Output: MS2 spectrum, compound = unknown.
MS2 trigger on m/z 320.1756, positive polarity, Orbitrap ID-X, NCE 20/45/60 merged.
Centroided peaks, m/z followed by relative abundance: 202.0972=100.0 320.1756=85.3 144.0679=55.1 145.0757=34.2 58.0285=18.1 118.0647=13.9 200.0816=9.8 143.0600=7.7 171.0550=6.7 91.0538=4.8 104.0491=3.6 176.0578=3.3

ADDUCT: [M+H]+
FORMULA: C20H21N3O
GROUPS: amide; benzene ring; imidazole
SMILES: Cc1ccc(C(C)N(C)C(=O)c2ccc(-n3ccnc3)cc2)cc1
